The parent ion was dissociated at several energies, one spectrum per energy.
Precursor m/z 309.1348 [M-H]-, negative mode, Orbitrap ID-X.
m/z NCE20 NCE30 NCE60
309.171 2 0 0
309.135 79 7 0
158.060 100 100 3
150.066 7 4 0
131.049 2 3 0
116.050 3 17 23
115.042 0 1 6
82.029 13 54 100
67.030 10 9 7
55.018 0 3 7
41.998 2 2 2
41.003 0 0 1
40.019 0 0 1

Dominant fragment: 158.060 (C10H8NO-) at low energy, 82.029 (C4H4NO-) at high energy.
Fragments	158.060 C10H8NO-; 116.050 C8H6N-; 82.029 C4H4NO-; 67.030 C3H3N2-
Formula	C17H18N4O2
Smiles	Cc1onc(-c2ccccc2)c1C(=O)NCCCn1ccnc1
